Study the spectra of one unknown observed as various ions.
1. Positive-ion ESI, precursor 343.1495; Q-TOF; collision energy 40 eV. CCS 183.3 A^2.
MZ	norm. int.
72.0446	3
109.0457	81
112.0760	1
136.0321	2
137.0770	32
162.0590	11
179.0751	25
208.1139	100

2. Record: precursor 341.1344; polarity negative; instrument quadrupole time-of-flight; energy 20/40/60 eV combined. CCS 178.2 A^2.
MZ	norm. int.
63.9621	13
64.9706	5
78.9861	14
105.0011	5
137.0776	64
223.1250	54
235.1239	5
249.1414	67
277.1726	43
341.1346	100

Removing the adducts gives 342.1422 from 343.1495 as [M+H]+, 342.1417 from 341.1344 as [M-H]-.
1. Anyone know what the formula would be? C16H23FN2O3S
2. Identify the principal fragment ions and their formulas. from the [M+H]+ precursor, 208.1139 C12H15FNO+, 162.0590 C6H12NO2S+, 137.0770 C9H10F+, 109.0457 C7H6F+
3. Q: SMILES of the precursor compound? CCC(C(=O)NCCN1CCS(=O)(=O)CC1)c1ccc(F)cc1
4. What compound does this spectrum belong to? N-[2-(1,1-dioxo-1lambda6-thiomorpholin-4-yl)ethyl]-2-(4-fluorophenyl)butanamide
